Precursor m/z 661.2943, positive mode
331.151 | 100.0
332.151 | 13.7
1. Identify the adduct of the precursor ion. [2M+H]+
2. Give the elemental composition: C15H18N6O3
3. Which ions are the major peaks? 331.151 C15H19N6O3+
4. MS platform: Bruker timsTOF Pro 2
5. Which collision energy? 20 eV
6. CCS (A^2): 236.4
